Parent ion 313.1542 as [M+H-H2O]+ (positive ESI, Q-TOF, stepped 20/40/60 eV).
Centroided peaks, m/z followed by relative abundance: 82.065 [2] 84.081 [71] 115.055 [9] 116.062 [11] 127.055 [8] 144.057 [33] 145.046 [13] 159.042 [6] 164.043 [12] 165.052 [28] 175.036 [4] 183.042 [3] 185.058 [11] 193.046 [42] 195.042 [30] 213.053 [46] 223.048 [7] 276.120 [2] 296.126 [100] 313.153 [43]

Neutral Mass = 330.1580
Precursor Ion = C18H21N2O3+
Neutral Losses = H3N (ammonia) to 296.126
Formula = C18H22N2O4
Rdbe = 9
Name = 2-({4-[(3-methoxyphenyl)methyl]piperidin-1-yl}methyl)-1,3-oxazole-4-carboxylic acid
Smiles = COc1cccc(CC2CCN(Cc3nc(C(=O)O)co3)CC2)c1
